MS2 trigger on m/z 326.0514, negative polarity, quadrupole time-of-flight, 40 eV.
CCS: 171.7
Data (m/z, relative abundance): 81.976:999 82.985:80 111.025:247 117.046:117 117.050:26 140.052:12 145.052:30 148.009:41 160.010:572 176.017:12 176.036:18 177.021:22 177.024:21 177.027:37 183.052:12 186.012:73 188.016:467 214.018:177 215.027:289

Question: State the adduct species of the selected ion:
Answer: [M-H]-
Question: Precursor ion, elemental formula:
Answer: C15H9FN5OS-
Question: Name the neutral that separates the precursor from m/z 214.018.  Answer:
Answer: C6H5FO
Question: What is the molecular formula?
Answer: C15H10FN5OS
Question: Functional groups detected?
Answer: benzene ring, pyridine, aryl fluoride
Question: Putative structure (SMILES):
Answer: Fc1ccc(OCc2nn3c(-c4ccncc4)nnc3s2)cc1
Question: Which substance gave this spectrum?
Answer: 4-{6-[(4-fluorophenoxy)methyl]-[1,2,4]triazolo[3,4-b][1,3,4]thiadiazol-3-yl}pyridine
